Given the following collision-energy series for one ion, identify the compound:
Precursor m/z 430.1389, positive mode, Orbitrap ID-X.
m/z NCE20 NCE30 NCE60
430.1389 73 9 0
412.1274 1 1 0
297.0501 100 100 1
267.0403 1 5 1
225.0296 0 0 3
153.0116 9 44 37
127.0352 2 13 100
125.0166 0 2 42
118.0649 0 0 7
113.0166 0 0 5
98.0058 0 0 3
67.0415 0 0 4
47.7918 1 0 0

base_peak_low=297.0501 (C13H11F2N2O2S+); base_peak_high=127.0352 (C7H5F2+)
ADDUCT: [M+H]+
FORMULA: C22H21F2N3O2S
SMILES: O=C(CSc1ncc(CO)n1Cc1c(F)cccc1F)N1CCCc2ccccc21
